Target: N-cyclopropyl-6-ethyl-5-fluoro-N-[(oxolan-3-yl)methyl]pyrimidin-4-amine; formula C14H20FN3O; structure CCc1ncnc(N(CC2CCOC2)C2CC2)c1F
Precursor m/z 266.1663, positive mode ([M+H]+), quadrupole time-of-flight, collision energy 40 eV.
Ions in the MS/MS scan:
| m/z | rel. int. |
|---|---|
| 127.0668 | 39 |
| 142.0779 | 25 |
| 154.0778 | 42 |
| 155.0981 | 55 |
| 162.1028 | 21 |
| 167.0956 | 38 |
| 182.1092 | 100 |
| 266.1669 | 17 |
